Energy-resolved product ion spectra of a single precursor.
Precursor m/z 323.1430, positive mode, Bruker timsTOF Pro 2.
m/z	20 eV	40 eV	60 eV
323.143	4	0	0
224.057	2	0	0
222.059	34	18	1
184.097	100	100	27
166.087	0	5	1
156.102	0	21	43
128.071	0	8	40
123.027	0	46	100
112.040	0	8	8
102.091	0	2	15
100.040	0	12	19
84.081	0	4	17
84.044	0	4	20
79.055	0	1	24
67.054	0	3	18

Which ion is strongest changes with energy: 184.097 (C9H14NO3+) at the low end, 123.027 (C7H7S+) at the high end.
1. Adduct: [M+H]+
2. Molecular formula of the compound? C16H22N2O3S
3. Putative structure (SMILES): O=C(CCC(=O)N1CCC(CO)C1)N1CCc2sccc2C1
